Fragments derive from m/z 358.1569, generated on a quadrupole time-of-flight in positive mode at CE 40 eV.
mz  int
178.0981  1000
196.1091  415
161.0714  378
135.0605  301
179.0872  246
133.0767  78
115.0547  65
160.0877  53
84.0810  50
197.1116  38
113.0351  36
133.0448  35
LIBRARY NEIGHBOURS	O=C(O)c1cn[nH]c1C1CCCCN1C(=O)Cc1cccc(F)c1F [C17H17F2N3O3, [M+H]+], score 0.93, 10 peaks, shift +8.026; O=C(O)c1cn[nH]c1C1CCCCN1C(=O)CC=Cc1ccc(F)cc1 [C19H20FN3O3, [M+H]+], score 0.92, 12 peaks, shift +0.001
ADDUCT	[M+H]+
FORMULA	C19H20FN3O3
PRECURSOR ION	C19H21FN3O3+
FRAGMENTS	161.0714 C9H9N2O+; 135.0605 C9H8F+; 115.0547 C9H7+; 113.0351 C4H5N2O2+; 84.0810 C5H10N+
DIAGNOSTIC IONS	84.0810 = tetrahydropyridinium (piperidine type)
RDBE	11
SMILES	O=C(O)c1cn[nH]c1C1CCCCN1C(=O)CC=Cc1cccc(F)c1
NAME	5-{1-[4-(3-fluorophenyl)but-3-enoyl]piperidin-2-yl}-1H-pyrazole-4-carboxylic acid
